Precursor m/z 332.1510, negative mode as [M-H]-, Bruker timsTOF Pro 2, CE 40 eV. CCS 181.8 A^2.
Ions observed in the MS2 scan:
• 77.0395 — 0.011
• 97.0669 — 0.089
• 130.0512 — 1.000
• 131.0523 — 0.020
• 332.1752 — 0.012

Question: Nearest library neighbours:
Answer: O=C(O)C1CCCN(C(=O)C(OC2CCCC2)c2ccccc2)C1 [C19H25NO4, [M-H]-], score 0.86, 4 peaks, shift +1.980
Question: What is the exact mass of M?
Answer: 333.1576
Question: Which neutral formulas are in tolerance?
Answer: C14H19F4N5 (+1.9 ppm), C18H23NO5 (+2.0 ppm), C9H22F3N7OS (+7.2 ppm), C22H23NS (+9.5 ppm); 36 CHNOPSFCl formulas within 10 ppm
Question: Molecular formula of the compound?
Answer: C18H23NO5
Question: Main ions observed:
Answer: 130.0512 C5H8NO3-, 97.0669 C6H9O-
Question: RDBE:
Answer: 8
Question: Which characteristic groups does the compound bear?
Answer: carboxylic acid, amide, benzene ring, morpholine
Question: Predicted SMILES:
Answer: C1CCCC1OC(C(=O)N1CCOC(C(=O)O)C1)c1ccccc1
